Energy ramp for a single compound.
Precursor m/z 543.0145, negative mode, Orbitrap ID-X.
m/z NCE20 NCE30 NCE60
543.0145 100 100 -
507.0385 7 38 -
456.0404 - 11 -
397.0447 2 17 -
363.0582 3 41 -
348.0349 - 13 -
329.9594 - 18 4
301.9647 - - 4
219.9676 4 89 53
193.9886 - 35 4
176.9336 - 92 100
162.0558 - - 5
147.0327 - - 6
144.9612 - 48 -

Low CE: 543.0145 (C23H16Cl2F3N2O4S-) most intense. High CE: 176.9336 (C6H3Cl2S-) most intense.
1. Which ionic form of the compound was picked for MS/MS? [M-H]-
2. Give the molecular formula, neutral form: C23H17Cl2F3N2O4S
3. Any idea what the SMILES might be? COc1cc2c(cc1OC)CN(C(=O)c1c(Sc3c(Cl)cccc3Cl)cc(C(F)(F)F)[nH]c1=O)C2
